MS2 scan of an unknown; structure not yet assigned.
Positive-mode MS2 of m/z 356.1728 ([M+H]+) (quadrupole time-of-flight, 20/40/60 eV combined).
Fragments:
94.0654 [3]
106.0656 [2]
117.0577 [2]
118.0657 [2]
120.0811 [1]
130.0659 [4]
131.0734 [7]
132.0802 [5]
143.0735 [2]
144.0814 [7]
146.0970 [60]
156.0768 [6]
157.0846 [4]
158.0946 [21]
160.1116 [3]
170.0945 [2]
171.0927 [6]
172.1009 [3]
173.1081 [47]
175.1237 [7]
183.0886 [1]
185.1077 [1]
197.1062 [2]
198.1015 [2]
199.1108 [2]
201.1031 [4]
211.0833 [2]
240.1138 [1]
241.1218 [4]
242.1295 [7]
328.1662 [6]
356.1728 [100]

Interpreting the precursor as [M+H]+ gives M = 356.1728 - 1.0073, i.e. 355.1655 Da.
10 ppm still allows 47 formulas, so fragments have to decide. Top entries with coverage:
C15H22FN5O4 -0.2 ppm, 88%
C18H21N5O3 +3.1 ppm, 96%
C15H25N5O3S -6.4 ppm, 92%
Fragment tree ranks C18H21N5O3 first (+3.1 ppm, RDBE 11).
Fragment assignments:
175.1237 C11H15N2+, loss of C7H7N3O3
173.1081 C11H13N2+, loss of C7H9N3O3
171.0927 C11H11N2+, loss of C7H11N3O3
156.0768 C6H10N3O2+, loss of C12H12N2O
146.0970 C10H12N+, loss of C8H10N4O3
144.0814 C10H10N+, loss of C8H12N4O3
131.0734 C9H9N+, loss of C9H13N4O3
Matched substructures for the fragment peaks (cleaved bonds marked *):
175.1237 *N1CC=C(c2ccc(C)nc2)CC1
173.1081 *N1CC=C(c2ccc(C)nc2)CC1
171.0927 *N1CC=C(c2ccc(C)nc2)CC1
156.0768 *c1cn(C2COCC2O)nn1
These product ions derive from Cc1ccc(C2=CCN(C(=O)c3cn(C4COCC4O)nn3)CC2)cn1, molecular formula C18H21N5O3.
